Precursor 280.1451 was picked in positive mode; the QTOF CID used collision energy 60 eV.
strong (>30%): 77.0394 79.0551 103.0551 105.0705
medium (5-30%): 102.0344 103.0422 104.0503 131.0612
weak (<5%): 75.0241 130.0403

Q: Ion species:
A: [M+H]+
Q: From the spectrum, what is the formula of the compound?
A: C17H17N3O
Q: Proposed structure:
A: C(#N)c1ccc(NCC(=O)NCc2cccc(C)c2)cc1
